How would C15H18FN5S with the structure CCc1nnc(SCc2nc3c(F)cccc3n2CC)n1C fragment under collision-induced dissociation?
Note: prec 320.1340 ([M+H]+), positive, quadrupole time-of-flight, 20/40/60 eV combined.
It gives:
(109.0461; 9)(C7H6F+) (110.0423; 4)
(112.0878; 9)(C5H10N3+) (122.0410; 2)
(136.0557; 9) (137.0532; 5)
(149.0521; 11)(C8H6FN2+) (151.0674; 3)(C8H8FN2+)
(175.0678; 2)(C10H8FN2+) (177.0836; 100)(C10H10FN2+)
(209.0554; 6)(C10H10FN2S+) (320.1351; 16)(C15H19FN5S+)
